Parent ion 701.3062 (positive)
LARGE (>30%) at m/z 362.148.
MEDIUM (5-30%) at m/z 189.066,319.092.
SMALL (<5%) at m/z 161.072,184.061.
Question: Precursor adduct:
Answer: [2M+Na]+
Question: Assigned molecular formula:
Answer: C19H21N3O3
Question: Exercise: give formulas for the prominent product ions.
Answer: 362.148 C19H21N3NaO3+, 189.066 C10H9N2O2+, 161.072 C9H9N2O+
Question: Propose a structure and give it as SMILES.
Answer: CCCOc1ccccc1NC(=O)Cn1c(C)cc(C)c(C#N)c1=O
Question: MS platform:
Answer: Bruker timsTOF Pro 2
Question: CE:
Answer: 60 eV
Question: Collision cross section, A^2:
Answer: 246.7
